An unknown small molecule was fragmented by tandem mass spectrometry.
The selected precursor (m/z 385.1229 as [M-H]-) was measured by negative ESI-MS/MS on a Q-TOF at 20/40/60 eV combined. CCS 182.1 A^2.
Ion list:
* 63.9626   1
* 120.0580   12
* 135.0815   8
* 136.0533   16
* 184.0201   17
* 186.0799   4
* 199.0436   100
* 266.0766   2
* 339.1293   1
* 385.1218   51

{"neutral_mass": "386.1300", "formula": "C20H22N2O4S", "rdbe": "11", "smiles": "c1(=O)cc(CC)[nH]c2ccc(NS(=O)(=O)c3cc(C)c(OC)c(C)c3)cc12"}
